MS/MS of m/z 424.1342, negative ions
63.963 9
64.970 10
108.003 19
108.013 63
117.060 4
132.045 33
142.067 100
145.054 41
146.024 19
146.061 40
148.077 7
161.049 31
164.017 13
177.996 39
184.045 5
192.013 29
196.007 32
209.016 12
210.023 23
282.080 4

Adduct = [M-H]-
Formula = C22H23N3O4S
Smiles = CN(CC(=O)Nc1cccc2ccccc12)C(=O)c1cccc(S(=O)(=O)N(C)C)c1
Instrument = Bruker timsTOF Pro 2
Collision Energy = 60 eV
Ccs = 194.9
